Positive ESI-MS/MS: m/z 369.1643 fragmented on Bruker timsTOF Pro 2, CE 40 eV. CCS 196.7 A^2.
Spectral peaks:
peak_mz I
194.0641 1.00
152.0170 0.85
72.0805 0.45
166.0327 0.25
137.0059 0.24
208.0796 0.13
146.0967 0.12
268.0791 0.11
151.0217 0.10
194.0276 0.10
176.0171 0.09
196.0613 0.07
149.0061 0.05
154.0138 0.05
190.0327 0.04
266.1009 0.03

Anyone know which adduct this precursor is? [M+H]+. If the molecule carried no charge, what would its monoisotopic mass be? 368.1558. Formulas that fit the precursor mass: C21H24N2O2S (+3.2 ppm), C13H21ClN10O (-4.9 ppm), C14H21FN8OS (+7.4 ppm), C18H26Cl2N4 (+9.7 ppm); 83 CHNOPSFCl formulas within 10 ppm. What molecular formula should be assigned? C21H24N2O2S. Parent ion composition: C21H25N2O2S+. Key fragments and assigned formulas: 268.0791 C16H14NOS+; 208.0796 C11H14NOS+; 194.0641 C10H12NOS+; 166.0327 C8H8NOS+; 152.0170 C7H6NOS+; 151.0217 C8H7OS+; 137.0059 C7H5OS+; 72.0805 C4H10N+. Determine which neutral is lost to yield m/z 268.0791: C5H11NO. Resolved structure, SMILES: C1CCc2cc(NC(=O)c3ccccc3SCC(=O)NC(C)C)ccc21. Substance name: N-(2,3-dihydro-1H-inden-5-yl)-2-({[(propan-2-yl)carbamoyl]methyl}sulfanyl)benzamide.
